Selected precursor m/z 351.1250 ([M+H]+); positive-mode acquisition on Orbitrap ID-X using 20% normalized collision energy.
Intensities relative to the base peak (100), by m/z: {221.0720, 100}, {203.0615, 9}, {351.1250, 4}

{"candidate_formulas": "C19H15FN4O2 (-0.5 ppm), C13H23ClN4O3S (-0.6 ppm), C12H20F5N2O2P (-1.5 ppm); 47 CHNOPSFCl formulas within 5 ppm", "formula": "C19H15FN4O2", "precursor_ion": "C19H16FN4O2+", "fragments": "203.0615 C11H8FN2O+", "smiles": "Cc1cc(C(=O)Nc2ccc3c(c2)C(=O)NC3)nn1-c1ccc(F)cc1"}
